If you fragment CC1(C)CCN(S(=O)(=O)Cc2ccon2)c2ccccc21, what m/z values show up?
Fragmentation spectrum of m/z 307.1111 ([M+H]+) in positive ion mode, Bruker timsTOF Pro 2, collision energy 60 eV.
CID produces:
TALL (above 30% of base peak)	131.074 146.097
MEDIUM (5-30%)	117.057 118.065 130.066
SHORT (below 5%)	106.065 129.072 144.083
